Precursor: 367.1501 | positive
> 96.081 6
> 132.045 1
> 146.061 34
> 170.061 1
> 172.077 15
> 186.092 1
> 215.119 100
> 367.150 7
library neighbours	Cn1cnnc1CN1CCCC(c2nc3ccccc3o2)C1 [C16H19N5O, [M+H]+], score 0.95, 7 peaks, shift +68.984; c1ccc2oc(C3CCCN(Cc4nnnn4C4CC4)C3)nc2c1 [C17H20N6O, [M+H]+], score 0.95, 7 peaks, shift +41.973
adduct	[M+H]+
formula	C16H17F3N6O
groups	tertiary amine, benzene ring, piperidine, trifluoromethyl
smiles	FC(F)(F)Cn1nnnc1CN1CCCC(c2nc3ccccc3o2)C1
name	2-(1-{[1-(2,2,2-trifluoroethyl)-1H-1,2,3,4-tetrazol-5-yl]methyl}piperidin-3-yl)-1,3-benzoxazole
instrument	Bruker timsTOF Pro 2
collision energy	20/40/60 eV combined
